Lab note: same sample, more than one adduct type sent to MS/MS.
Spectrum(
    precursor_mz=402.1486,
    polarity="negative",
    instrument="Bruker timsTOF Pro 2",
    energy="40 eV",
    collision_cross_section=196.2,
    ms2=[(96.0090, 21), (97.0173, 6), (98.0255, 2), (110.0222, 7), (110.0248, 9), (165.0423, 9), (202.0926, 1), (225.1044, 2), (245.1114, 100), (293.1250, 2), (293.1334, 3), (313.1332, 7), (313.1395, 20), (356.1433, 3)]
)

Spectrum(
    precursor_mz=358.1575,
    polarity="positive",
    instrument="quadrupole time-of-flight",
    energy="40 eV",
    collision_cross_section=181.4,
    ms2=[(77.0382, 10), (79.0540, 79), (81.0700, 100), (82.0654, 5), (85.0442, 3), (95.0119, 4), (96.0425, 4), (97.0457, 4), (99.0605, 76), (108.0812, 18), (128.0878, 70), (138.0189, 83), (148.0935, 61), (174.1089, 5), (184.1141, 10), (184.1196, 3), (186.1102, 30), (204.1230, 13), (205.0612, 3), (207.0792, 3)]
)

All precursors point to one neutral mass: 357.1504 from 402.1486 as [M+HCOO]-, 357.1502 from 358.1575 as [M+H]+.
1. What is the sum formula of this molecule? C16H21F2N3O4
2. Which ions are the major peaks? from the [M+HCOO]- precursor, 245.1114 C11H15F2N2O2-, 110.0248 C5H4NO2-, 97.0173 C4H3NO2-
3. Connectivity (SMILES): NC(=O)c1ccc(C(=O)NCC2(O)CN(CC3CCC(F)(F)C3)C2)o1
